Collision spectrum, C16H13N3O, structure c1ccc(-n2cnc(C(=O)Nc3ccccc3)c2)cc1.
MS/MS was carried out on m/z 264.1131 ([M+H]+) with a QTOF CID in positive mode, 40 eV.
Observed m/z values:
- STRONG, 30-100%: 171.0562 [C10H7N2O+]
- MEDIUM, 5-30%: 116.0503; 143.0612 [C9H7N2+]; 104.0500 [C7H6N+]
- WEAK, 0-5%: 92.0498 [C6H6N+]; 77.0394 [C6H5+]; 89.0390
